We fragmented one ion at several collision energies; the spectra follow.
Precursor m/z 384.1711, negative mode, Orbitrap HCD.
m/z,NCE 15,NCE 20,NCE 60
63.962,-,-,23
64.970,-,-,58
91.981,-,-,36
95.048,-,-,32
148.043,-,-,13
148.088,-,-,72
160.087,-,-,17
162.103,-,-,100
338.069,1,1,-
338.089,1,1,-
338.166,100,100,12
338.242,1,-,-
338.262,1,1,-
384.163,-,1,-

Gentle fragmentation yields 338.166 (C15H24N5O2S-) as the main ion, while stronger fragmentation makes 162.103 (C9H12N3-) the main ion.
Adduct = [M+HCOO]-
Formula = C15H25N5O2S
Smiles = Cc1nc(C2CN(S(=O)(=O)N3CCCCC3)CC2C2CC2)n[nH]1
